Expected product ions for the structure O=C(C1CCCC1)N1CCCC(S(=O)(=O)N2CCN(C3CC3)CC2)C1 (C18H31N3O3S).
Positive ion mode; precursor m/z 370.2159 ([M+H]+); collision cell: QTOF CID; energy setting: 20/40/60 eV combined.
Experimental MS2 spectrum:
370.217 100, 84.081 91, 180.139 15, 274.159 11, 127.124 8, 69.070 8, 244.101 5, 97.076 3
